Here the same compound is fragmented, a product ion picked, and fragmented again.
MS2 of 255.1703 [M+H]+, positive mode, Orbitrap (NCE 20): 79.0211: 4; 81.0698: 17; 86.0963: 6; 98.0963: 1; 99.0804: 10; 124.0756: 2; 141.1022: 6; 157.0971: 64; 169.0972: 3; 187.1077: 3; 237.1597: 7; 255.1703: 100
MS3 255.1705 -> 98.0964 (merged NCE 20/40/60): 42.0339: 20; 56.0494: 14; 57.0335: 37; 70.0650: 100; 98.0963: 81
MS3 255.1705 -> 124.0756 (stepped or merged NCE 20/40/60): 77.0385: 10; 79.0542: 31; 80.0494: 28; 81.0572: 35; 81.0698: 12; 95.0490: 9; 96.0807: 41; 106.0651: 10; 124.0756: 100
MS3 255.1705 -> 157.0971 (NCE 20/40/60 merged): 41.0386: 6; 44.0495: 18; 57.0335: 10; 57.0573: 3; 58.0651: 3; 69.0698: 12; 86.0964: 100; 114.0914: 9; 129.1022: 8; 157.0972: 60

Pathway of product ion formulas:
C13H23N2O3+ -(C7H11NO3)-> C6H12N+
C13H23N2O3+ -(C6H13NO2)-> C7H10NO+
C13H23N2O3+ -(C6H10O)-> C7H13N2O2+
Neutral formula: C13H22N2O3
Tentative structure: CCC1(CC)NC(=O)N(CC2CCCOC2)C1=O
